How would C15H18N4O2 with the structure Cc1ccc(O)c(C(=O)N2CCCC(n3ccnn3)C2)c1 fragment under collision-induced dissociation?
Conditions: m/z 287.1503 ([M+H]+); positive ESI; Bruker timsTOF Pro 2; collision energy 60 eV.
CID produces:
high (> 30 %) at m/z 77.039	84.081	107.050.
mid (5–30 %) at m/z 79.055	135.045.
low (≤ 5 %) at m/z 67.055	91.053.
Ion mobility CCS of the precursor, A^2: 163.4
